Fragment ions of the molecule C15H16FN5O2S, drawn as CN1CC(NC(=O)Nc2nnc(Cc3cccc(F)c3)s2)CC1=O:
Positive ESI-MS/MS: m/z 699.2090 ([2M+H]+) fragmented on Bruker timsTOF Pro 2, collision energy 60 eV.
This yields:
m/z=98.0610, I=16.3 "C5H8NO+" | m/z=114.0132, I=3.9 | m/z=115.0872, I=31.5 "C5H11N2O+" | m/z=210.0498, I=100.0 "C9H9FN3S+" | m/z=236.0292, I=51.8 "C10H7FN3OS+" | m/z=252.0591, I=2.1 | m/z=350.1082, I=2.5 "C15H17FN5O2S+"
